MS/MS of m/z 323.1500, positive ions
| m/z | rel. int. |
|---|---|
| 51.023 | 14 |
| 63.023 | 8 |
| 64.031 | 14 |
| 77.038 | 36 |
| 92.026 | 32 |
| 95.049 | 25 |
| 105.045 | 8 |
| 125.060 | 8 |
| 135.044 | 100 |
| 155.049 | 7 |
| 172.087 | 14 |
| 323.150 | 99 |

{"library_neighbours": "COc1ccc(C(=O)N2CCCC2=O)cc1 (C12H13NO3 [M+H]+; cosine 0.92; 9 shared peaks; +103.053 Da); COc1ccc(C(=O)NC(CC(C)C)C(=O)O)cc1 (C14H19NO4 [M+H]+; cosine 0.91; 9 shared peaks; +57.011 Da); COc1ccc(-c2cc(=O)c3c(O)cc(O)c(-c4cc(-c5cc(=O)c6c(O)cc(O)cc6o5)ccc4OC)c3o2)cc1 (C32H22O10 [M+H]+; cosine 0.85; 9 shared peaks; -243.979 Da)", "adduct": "[M+H]+", "neutral_mass": "322.1430", "formula": "C18H18N4O2", "precursor_ion": "C18H19N4O2+", "rdbe": "12", "smiles": "COc1ccc(C(=O)NCc2cncc(-c3cnn(C)c3)c2)cc1", "instrument": "Orbitrap ID-X, MSn scans merged into one pseudo-MS2", "collision_energy": "NCE 15/20/40/45/60 merged"}
